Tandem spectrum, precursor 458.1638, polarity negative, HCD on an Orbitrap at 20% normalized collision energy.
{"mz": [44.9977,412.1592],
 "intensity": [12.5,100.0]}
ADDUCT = [M+HCOO]-
FORMULA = C23H27NO4S
FRAGMENTS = 412.1592 C23H26NO4S-
GROUPS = amide, sulfone, benzene ring
SMILES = CC1(CNC(=O)c2cccc(S(=O)(=O)Cc3ccccc3)c2)CCOC1C1CC1
